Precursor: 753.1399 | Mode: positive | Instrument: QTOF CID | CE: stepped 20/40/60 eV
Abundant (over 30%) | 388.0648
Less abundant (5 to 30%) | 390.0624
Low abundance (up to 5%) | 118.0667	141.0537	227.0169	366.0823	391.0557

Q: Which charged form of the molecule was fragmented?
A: [2M+Na]+
Q: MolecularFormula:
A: C17H19NO4S2
Q: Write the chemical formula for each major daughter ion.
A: 388.0648 C17H19NNaO4S2+
Q: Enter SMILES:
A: CC(C)(C)c1ccc(S(=O)(=O)N2c3ccccc3CC2C(=O)O)s1
